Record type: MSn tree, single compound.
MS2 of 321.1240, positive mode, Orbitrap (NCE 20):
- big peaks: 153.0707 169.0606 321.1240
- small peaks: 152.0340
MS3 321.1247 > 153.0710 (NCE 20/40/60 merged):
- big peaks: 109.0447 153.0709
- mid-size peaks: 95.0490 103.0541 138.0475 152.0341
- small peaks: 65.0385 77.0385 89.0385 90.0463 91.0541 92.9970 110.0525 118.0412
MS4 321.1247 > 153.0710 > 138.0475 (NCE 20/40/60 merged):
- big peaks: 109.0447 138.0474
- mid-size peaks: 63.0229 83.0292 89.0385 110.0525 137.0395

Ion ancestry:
C16H18FN2O4+ -(C7H8N2O3)-> C9H10FO+ -(CH3)-> C8H7FO+
- What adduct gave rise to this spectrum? [M+H]+
- Chemical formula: C16H17FN2O4
- Annotated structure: COc1ccc(C(C)NC(=O)c2c[nH]c(=O)cc2OC)cc1F
